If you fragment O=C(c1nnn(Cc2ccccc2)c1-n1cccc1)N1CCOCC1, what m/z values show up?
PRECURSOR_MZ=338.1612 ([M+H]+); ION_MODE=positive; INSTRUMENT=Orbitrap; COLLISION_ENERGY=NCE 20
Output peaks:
91.0539 100 C7H7+
219.1002 21
223.0865 20
338.1608 19 C18H20N5O2+
86.0597 12 C4H8NO+
88.0754 12 C4H10NO+
114.0546 8 C5H8NO2+
195.0915 8
197.1071 7
241.0971 6
225.1021 6
168.0807 5
177.1021 4
251.0927 4 C14H11N4O+
265.1334 3
310.1551 3
